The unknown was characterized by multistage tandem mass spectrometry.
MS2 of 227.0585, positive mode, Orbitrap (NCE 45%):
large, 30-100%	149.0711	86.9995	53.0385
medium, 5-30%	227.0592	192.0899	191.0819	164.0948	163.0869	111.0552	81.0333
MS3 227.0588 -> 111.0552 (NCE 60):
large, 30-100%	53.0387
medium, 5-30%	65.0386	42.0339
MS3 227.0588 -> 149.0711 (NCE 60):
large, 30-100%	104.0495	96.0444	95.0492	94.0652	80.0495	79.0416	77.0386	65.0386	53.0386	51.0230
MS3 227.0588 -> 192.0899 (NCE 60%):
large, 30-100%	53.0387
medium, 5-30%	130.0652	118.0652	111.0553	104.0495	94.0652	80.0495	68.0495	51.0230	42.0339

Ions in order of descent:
C10H12ClN2O2+ -(C2H3ClO)-> C8H9N2O+
C10H12ClN2O2+ -(Cl)-> C10H12N2O2+
How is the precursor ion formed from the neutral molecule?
[M+H]+
Which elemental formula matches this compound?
C10H11ClN2O2
Class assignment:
Pyrazolopyrazoles
Structure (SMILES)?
Cc1c(C)n2c(CCl)c(C)c(=O)n2c1=O
Name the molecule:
Monochlorobimane
